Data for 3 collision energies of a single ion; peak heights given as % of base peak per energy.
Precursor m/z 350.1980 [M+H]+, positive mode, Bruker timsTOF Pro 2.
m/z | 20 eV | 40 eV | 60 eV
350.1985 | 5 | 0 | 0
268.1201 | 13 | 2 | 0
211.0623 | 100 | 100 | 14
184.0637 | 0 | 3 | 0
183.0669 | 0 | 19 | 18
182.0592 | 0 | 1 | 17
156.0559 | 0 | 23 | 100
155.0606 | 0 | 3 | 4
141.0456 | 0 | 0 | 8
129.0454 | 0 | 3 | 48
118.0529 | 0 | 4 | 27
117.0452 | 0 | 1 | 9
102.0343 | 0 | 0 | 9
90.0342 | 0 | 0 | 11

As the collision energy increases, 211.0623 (C11H7N4O+) gives way to 156.0559 (C9H6N3+) as the dominant ion.
1. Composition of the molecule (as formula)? C20H23N5O
2. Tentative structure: C1CC1N(C(=O)c1ccc(-n2ncc(C#N)c2N)cc1)C1CCCCC1
